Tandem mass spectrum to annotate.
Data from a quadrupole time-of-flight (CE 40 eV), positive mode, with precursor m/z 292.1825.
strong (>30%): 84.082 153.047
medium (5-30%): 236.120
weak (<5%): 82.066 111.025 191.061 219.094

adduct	[M+H]+
neutral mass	291.1747
precursor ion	C16H23FN3O+
fragments	236.120 C12H15FN3O+, 153.047 C7H6FN2O+, 84.082 C5H10N+
neutral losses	C4H8 (butene) to 236.120
diagnostic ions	84.082 = tetrahydropyridinium (piperidine type)
formula	C16H22FN3O
rdbe	7
groups	tertiary amine, aniline nitrogen, benzene ring, piperidine, aryl fluoride
smiles	CC(C)(C)N1CCC(Nc2nc3cc(F)ccc3o2)CC1
